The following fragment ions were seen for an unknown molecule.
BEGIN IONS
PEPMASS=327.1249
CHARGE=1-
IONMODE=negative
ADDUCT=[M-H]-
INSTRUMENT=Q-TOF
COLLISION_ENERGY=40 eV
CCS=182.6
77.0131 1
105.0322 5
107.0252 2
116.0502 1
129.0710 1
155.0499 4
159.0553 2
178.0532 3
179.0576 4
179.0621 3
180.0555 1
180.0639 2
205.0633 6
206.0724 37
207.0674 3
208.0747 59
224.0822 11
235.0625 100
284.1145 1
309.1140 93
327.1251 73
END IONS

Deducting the [M-H]- adduct from the precursor gives 327.1249 + 1.0073 = 328.1322 Da.
For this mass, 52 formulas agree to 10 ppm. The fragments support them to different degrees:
C10H14F2N10O +0.5 ppm, 98%
C20H16N4O -0.7 ppm, 96%
C17H17FN4O2 -4.2 ppm, 97%
Rather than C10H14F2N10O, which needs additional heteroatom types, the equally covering C20H16N4O is selected (-0.7 ppm, RDBE 15).
Explaining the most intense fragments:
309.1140 C20H13N4-, loss of water (H2O)
235.0625 C13H7N4O-, loss of C7H8
207.0674 C12H7N4-, loss of C8H8O
179.0621 C12H7N2-, loss of C8H8N2O
Fragment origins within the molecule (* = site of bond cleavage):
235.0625 *C(=O)Nc1c(-c2ccccc2)nc2ncccn12
207.0674 *Nc1c(-c2ccccc2)nc2ncccn12
Assigned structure Cc1ccc(C(=O)Nc2c(-c3ccccc3)nc3ncccn23)cc1; molecular formula C20H16N4O.
